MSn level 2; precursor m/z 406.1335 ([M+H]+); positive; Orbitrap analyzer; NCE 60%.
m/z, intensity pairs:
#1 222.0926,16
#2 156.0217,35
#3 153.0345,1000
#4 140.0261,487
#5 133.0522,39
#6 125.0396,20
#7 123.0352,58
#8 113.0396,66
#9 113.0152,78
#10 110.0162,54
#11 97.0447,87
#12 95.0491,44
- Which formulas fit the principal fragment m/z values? 153.0345 C8H6FO2+; 140.0261 C7H7ClN+; 113.0396 C6H6FO+; 113.0152 C6H6Cl+; 97.0447 C6H6F+
- The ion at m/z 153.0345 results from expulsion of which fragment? C12H16ClN3O
- What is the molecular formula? C20H21ClFN3O3
- IHD? 11
- Tentative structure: COc1ccc(F)cc1C(=O)N1CCN(C(C(N)=O)c2ccc(Cl)cc2)CC1
- Exam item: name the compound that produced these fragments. 2-(4-chlorophenyl)-2-[4-(5-fluoro-2-methoxybenzoyl)piperazin-1-yl]acetamide
